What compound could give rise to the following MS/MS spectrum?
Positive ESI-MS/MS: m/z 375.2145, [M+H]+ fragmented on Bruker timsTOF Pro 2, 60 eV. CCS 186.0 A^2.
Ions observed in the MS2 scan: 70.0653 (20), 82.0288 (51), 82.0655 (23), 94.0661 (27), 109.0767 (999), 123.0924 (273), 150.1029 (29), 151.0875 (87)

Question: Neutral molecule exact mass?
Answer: 374.2066
Question: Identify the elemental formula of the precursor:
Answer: C18H27N6O3+
Question: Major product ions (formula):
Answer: 151.0875 C8H11N2O+; 123.0924 C7H11N2+; 109.0767 C6H9N2+
Question: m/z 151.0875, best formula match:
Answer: C8H11N2O+
Question: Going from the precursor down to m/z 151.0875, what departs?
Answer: C10H16N4O2
Question: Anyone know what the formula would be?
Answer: C18H26N6O3
Question: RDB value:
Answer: 9
Question: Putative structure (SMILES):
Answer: Cc1cc(CCC(=O)NC2CCN(c3cc(=O)n(C)c(=O)n3C)C2)nn1C
